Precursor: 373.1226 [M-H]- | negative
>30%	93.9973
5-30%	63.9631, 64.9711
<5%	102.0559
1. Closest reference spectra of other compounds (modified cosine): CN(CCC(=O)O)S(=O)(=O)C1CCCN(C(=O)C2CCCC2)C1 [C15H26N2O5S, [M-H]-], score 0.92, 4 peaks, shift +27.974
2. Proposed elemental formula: C19H22N2O4S
3. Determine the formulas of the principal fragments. 102.0559 C4H8NO2-; 93.9973 CH4NO2S-; 64.9711 HO2S-; 63.9631 O2S-
4. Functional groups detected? carboxylic acid, sulfonamide, benzene ring
5. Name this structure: 3-{methyl[(3-phenyl-1,2,3,4-tetrahydroisoquinolin-2-yl)sulfonyl]amino}propanoic acid
6. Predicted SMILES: C(=O)(O)CCN(C)S(=O)(=O)N1Cc2ccccc2CC1c1ccccc1
7. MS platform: Bruker timsTOF Pro 2
8. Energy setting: 60 eV
9. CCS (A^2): 185.0
